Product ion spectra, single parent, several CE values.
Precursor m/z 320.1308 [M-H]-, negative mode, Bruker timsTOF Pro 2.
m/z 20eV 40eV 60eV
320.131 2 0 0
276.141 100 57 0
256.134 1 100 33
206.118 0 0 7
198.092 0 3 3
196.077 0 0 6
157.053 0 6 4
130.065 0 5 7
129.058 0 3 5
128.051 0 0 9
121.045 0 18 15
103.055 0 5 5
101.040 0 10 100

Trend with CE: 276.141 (C16H19FNO2-) dominant early, 101.040 (C8H5-) dominant late.
Can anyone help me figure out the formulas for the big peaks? 276.141 C16H19FNO2-; 256.134 C16H18NO2-; 121.045 C8H6F-; 101.040 C8H5-. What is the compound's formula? C17H20FNO4. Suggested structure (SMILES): CC1(C(=O)N2CCc3cc(F)c(C(=O)O)cc3C2)CCCOC1. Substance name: 6-fluoro-2-(3-methyloxane-3-carbonyl)-1,2,3,4-tetrahydroisoquinoline-7-carboxylic acid.
